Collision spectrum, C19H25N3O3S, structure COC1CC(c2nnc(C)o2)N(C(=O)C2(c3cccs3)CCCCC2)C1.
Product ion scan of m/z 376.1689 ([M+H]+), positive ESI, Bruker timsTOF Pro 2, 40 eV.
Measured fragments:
(68.0505 3%); (81.0709 7%); (97.0114 100%); (100.0764 13%); (123.0268 4%); (165.0740 73%)
CCS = 183.3
